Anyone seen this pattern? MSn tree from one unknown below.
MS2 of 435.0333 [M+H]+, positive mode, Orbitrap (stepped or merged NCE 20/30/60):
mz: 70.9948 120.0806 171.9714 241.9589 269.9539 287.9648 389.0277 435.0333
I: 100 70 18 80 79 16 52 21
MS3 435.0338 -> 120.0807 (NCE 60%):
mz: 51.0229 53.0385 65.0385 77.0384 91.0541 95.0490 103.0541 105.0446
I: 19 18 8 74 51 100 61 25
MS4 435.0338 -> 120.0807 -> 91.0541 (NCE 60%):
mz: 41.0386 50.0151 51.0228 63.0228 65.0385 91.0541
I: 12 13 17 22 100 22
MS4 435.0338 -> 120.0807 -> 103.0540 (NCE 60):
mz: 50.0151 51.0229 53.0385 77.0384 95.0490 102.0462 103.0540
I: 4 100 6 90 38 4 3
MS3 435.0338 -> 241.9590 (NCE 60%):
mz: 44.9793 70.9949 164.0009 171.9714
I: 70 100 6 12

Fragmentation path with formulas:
C20H17Cl2N2O3S+ -(C12H7Cl2NO3S)-> C8H10N+ -(CH3N)-> C7H7+
C20H17Cl2N2O3S+ -(C12H7Cl2NO3S)-> C8H10N+ -(H3N)-> C8H7+
C20H17Cl2N2O3S+ -(C10H11NO3)-> C10H6Cl2NS+
- What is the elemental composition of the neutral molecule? C20H16Cl2N2O3S
- SMILES: O=C(Cc1csc(-c2c(Cl)cccc2Cl)n1)NC(Cc1ccccc1)C(=O)O
